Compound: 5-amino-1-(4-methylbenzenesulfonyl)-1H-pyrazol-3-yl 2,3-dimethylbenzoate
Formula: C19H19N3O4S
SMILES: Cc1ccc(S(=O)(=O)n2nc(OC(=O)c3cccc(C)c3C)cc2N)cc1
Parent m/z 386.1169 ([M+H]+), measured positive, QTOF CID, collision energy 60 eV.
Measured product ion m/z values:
+++ (30-100%): 105.0707 [C8H9+] / 133.0661 [C9H9O+]. ++ (5-30%): 77.0399 [C6H5+] / 79.0556 [C6H7+] / 103.0554 [C8H7+].
CCS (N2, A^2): 193.2
